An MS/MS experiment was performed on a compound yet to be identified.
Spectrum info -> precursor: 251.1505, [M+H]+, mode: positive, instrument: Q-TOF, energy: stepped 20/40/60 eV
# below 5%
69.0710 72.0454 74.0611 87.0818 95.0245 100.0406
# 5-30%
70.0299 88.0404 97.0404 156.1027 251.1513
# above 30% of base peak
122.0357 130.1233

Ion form [M+H]+; neutral M computed as 251.1505 - 1.0073 = 250.1432.
The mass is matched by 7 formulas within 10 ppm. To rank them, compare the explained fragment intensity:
C12H18N4O2 +1.0 ppm, 100%
C9H19FN4O3 -3.6 ppm, 99%
C10H23N2O3P -5.6 ppm, 96%
C11H23ClN2O2 -6.3 ppm, 83%
C12H18N4O2 explains the most fragment signal, so it is taken as the formula (+1.0 ppm, 6 rings plus double bonds).
Breaking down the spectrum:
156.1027 C8H14NO2+, loss of C4H5N3
130.1233 C7H16NO+, loss of C5H3N3O
122.0357 C5H4N3O+, loss of C7H15NO
97.0404 C4H5N2O+, loss of C8H14N2O
88.0404 C3H6NO2+, loss of C9H13N3
74.0611 C3H8NO+, loss of C9H11N3O
70.0299 C3H4NO+, loss of C9H15N3O
The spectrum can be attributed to 2-(propan-2-yl)-N-(pyridazin-4-yl)morpholine-4-carboxamide, C12H18N4O2, CC(C)C1CN(C(=O)Nc2ccnnc2)CCO1.
